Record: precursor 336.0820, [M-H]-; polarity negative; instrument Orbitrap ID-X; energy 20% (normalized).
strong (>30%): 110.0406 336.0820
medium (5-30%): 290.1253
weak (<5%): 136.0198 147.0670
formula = C15H16FN3O3S
smiles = CN(C)S(=O)(=O)c1cccc(NC(=O)Cc2ccc(F)cn2)c1
